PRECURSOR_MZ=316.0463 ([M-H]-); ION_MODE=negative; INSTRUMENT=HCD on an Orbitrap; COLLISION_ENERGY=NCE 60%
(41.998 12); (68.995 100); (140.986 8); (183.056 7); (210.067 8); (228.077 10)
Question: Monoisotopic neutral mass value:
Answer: 317.0543
Question: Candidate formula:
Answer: C13H11ClF3N3O
Question: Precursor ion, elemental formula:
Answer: C13H10ClF3N3O-
Question: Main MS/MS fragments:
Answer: 210.067 C12H8N3O-; 68.995 CF3-
Question: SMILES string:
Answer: OC(CNc1ncc(Cl)cn1)(c1ccccc1)C(F)(F)F
Question: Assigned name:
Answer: 3-[(5-Chloropyrimidin-2-yl)amino]-1,1,1-trifluoro-2-phenylpropan-2-ol
